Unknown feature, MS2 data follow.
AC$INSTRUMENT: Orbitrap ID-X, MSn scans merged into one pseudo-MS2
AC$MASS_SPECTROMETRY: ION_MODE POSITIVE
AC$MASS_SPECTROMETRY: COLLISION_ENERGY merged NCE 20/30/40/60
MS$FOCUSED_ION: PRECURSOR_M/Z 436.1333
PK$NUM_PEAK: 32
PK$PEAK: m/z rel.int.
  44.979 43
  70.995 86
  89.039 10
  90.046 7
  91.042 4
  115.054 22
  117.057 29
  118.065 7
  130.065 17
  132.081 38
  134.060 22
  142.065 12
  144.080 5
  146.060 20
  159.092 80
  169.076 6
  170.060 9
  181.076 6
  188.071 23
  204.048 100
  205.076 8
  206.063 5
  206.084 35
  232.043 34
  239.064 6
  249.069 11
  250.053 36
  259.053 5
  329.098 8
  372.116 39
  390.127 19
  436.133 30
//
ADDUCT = [M+H]+
FORMULA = C23H21N3O4S
GROUPS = carboxylic acid, amide, methoxy, benzene ring, indole, thiazole
SMILES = COc1cccc(-c2nc(CC(=O)NC(Cc3c[nH]c4ccccc34)C(=O)O)cs2)c1
